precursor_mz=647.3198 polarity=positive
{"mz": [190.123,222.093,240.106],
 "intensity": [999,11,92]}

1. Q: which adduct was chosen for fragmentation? [2M+H]+
2. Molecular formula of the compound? C17H25NO3S
3. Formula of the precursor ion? C34H51N2O6S2+
4. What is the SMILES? CC(C)(C)C(=O)Nc1cccc(CS(=O)C2CCOCC2)c1
5. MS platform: Bruker timsTOF Pro 2
6. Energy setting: 60 eV
7. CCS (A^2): 243.5
